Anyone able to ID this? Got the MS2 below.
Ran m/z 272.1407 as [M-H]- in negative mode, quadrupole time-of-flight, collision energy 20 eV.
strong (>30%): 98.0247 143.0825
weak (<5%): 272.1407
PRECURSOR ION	C15H18N3O2-
FORMULA	C15H19N3O2
GROUPS	amide, benzene ring, indole
SMILES	CC(=O)NC(Cc1c[nH]c2ccccc12)C(=O)N(C)C
